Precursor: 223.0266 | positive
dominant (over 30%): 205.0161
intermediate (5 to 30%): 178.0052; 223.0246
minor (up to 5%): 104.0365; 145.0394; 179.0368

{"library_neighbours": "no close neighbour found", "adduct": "[M+H]+", "neutral_mass": "222.0196", "candidate_formulas": "C10H7ClN2O2 (-1.3 ppm), C7H10O6S (-2.2 ppm), C5H8Cl2N6 (+2.6 ppm), C6H5F3N4S (+2.8 ppm), C8H11FO2S2 (+3.9 ppm); 9 CHNOPSFCl formulas within 5 ppm", "formula": "C10H7ClN2O2", "fragments": "205.0161 C10H6ClN2O+, 179.0368 C9H8ClN2+", "instrument": "Orbitrap ID-X", "collision_energy": "NCE 30%"}
